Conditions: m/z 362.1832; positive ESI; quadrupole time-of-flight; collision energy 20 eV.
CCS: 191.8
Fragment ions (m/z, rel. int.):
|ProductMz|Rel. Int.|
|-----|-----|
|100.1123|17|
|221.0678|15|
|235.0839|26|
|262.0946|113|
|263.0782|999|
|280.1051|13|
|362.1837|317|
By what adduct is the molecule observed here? [M+H]+
Candidate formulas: C14H24FN5O5 (-0.6 ppm), C17H23N5O4 (+2.5 ppm), C17H31NO3S2 (+3.8 ppm); 52 CHNOPSFCl formulas within 10 ppm
Neutral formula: C17H23N5O4
Fragment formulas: 263.0782 C11H11N4O4+, 262.0946 C11H12N5O3+
Which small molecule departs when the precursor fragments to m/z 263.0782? C6H13N
In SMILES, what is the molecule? Cn1c(=O)c2nc(CCC(=O)NC3CCCCC3)c(=O)[nH]c2n(C)c1=O
